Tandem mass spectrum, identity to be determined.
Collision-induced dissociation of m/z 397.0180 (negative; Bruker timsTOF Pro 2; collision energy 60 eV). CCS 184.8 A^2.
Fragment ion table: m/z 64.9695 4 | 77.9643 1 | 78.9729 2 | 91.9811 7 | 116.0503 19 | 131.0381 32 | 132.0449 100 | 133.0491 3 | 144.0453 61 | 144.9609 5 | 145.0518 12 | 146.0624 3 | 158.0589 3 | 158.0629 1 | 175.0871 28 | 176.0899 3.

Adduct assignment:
[M-H]-
Q: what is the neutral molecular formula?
C17H16Cl2N2O3S
Enter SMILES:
O=C1Cc2ccccc2N1CCNS(=O)(=O)Cc1cc(Cl)cc(Cl)c1
